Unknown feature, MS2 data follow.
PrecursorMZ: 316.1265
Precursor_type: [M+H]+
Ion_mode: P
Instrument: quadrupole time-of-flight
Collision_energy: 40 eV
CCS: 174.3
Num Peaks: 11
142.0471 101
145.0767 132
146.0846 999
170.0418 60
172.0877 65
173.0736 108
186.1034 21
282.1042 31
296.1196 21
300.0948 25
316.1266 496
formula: C17H15F2N3O
smiles: c1cc(F)c(N(C)C(=O)c2ccc3c(c2)nc(C)n3C)cc1F
name: N-(2,5-difluorophenyl)-N,1,2-trimethyl-1H-1,3-benzodiazole-5-carboxamide
